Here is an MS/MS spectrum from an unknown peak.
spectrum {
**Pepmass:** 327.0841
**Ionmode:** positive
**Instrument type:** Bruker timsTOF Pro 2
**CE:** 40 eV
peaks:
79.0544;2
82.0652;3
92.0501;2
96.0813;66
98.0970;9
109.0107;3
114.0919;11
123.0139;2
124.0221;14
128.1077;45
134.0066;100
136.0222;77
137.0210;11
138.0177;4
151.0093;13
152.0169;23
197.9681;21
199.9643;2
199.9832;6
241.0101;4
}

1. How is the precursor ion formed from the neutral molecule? [M+H]+
2. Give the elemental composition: C14H18N2O3S2
3. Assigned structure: COCC1CCCN(S(=O)(=O)c2cnc3ccsc3c2)C1
4. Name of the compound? 3-(methoxymethyl)-1-{thieno[3,2-b]pyridine-6-sulfonyl}piperidine
